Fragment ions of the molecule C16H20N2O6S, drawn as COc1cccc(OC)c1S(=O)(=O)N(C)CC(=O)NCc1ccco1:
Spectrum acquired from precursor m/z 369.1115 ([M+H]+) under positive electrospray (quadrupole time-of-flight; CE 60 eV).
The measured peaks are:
m/z=81.0342, I=100 "C5H5O+"
m/z=77.0398, I=31 "C6H5+"
m/z=107.0139, I=28 "C6H3O2+"
m/z=92.0264, I=20 "C6H4O+"
m/z=122.0373, I=17 "C7H6O2+"
m/z=107.0501, I=7 "C7H7O+"
m/z=113.0066, I=7
m/z=94.0424, I=5 "C6H6O+"
m/z=110.0368, I=3
m/z=125.0610, I=3 "C7H9O2+"
m/z=79.0550, I=3 "C6H7+"
m/z=141.0022, I=3 "C6H5O2S+"
m/z=109.0654, I=3 "C7H9O+"
m/z=95.0493, I=3 "C6H7O+"
m/z=85.0117, I=3
Ion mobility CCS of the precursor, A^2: 182.3
